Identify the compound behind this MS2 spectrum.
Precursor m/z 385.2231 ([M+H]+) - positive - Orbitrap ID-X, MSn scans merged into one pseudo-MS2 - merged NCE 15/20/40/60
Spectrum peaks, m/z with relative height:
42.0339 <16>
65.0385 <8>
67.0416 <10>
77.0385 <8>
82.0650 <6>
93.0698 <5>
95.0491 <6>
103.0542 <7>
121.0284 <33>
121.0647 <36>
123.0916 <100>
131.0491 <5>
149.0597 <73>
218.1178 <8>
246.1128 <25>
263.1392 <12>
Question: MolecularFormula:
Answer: C21H28N4O3
Question: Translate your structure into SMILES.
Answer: CCOc1ccccc1C(=O)N1CCCC1C(=O)NC(C)c1cn(C)nc1C
